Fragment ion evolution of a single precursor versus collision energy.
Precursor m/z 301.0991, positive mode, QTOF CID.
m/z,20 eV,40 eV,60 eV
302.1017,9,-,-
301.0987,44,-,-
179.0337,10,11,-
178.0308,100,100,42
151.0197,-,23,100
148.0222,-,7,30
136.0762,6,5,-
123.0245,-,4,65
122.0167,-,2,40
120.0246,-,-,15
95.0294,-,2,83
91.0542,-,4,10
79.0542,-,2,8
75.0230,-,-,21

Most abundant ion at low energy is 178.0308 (C9H5FNO2+); at high energy it is 151.0197 (C8H4FO2+).
Q: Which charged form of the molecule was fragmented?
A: [M+H]+
Q: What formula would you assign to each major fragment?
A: 178.0308 C9H5FNO2+, 151.0197 C8H4FO2+, 123.0245 C7H4FO+, 122.0167 C7H3FO+, 120.0246 C7H3FN+, 95.0294 C6H4F+, 75.0230 C6H3+
Q: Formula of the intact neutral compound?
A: C16H13FN2O3
Q: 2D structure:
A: O=C1c2ccc(F)cc2C(=O)N1Cc1noc2c1CCCC2
